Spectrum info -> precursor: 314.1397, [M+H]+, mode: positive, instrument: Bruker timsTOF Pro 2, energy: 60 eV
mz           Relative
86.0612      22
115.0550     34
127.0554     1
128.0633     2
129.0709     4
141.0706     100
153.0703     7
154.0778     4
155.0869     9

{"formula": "C18H19NO4", "smiles": "O=C(O)C1COCCN1C(=O)CCc1ccc2ccccc2c1"}
